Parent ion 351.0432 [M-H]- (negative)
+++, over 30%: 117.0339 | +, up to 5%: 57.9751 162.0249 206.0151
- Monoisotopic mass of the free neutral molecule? 352.0518
- Possible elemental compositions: C24H7F3 (+1.4 ppm), C9H20O10S2 (+2.0 ppm), C11H17N2O7PS (+3.0 ppm), C21H9ClN4 (-3.1 ppm), C18H12N2O4S (-3.7 ppm); 73 CHNOPSFCl formulas within 5 ppm
- Identify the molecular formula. C18H12N2O4S
- Write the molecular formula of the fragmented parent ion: C18H11N2O4S-
- What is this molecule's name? methyl 2-[(1-benzofuran-2-ylcarbonyl)amino]-1,3-benzothiazole-6-carboxylate
- Write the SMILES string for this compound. COC(=O)c1ccc2nc(NC(=O)c3cc4ccccc4o3)sc2c1
- Which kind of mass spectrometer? Orbitrap ID-X
- Which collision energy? NCE 60
